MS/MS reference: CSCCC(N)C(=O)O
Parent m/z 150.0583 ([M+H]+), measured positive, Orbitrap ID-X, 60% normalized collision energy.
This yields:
S, over 30%: 61.0104	56.0493
M, 5 to 30%: 44.9793
W, up to 5%: 74.0234	87.0261
